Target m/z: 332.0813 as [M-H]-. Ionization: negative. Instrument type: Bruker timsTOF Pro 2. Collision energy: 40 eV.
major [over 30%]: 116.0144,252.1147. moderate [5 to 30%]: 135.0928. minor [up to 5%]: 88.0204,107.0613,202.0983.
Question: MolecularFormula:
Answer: C16H16ClN3O3
Question: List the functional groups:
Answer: carboxylic acid; amide; benzene ring; pyrimidine; aryl chloride
Question: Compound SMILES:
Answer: Cc1ncc(C(=O)Nc2ccc(Cl)c(C(=O)O)c2)c(C(C)C)n1
